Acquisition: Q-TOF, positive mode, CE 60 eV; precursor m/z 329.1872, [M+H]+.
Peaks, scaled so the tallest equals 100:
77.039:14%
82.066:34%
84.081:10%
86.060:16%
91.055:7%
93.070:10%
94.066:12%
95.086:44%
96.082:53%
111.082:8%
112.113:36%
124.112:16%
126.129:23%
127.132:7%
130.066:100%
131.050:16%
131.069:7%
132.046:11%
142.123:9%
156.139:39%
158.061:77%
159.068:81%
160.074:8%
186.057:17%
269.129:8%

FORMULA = C19H24N2O3
SMILES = CCCC1(CO)CCN(C(=O)Cn2ccc(=O)c3ccccc32)C1
